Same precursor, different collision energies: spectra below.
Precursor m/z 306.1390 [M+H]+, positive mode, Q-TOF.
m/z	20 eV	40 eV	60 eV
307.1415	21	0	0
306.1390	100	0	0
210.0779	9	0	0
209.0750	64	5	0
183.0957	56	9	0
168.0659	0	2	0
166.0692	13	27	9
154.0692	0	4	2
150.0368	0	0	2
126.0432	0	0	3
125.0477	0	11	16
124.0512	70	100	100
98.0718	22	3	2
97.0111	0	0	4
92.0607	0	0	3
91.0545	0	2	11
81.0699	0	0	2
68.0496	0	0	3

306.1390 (C14H20N5OS+) is most intense at low collision energy but is overtaken by 124.0512 (C5H6N3O+) at high collision energy.
Question: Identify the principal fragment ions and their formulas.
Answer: 209.0750 C10H13N2OS+, 183.0957 C9H15N2S+, 166.0692 C9H12NS+, 124.0512 C5H6N3O+, 98.0718 C4H8N3+
Question: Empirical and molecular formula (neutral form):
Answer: C14H19N5OS
Question: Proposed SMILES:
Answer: Cc1nc2c(s1)CCCC2CNC(=O)c1cnn(C)c1N
